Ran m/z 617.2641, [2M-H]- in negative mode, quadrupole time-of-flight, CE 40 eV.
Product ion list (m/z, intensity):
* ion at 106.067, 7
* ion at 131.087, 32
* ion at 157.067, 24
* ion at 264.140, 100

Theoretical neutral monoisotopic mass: 309.1365. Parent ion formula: C38H37N2O6-. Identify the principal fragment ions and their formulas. 264.140 C18H18NO-; 157.067 C11H9O-; 131.087 C10H11-. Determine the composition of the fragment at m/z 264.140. C18H18NO-. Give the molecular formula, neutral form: C19H19NO3. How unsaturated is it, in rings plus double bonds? 11. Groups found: carboxylic acid, amide, benzene ring. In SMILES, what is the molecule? O=C(O)Cc1cccc(NC(=O)Cc2cccc(C3CC3)c2)c1. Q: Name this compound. 2-{3-[2-(3-cyclopropylphenyl)acetamido]phenyl}acetic acid.
